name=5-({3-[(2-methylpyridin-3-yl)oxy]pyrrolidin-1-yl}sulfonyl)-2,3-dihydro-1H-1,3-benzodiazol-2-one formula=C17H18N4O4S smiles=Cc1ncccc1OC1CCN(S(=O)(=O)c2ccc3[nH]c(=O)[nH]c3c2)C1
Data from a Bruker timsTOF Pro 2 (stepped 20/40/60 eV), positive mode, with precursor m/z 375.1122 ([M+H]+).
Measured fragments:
m/z,Int.,Ion
375.1133,729,C17H19N4O4S+
197.0018,79,C7H5N2O3S+
149.0355,97,
133.0406,315,C7H5N2O+
110.0608,999,C6H8NO+
105.0454,99,C6H5N2+
82.0655,40,C5H8N+
70.0657,61,C4H8N+
Ion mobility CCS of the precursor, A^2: 188.8
